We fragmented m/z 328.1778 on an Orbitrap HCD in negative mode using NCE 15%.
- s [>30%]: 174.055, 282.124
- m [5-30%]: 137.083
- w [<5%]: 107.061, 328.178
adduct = [M-H]-
formula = C17H23N5O2
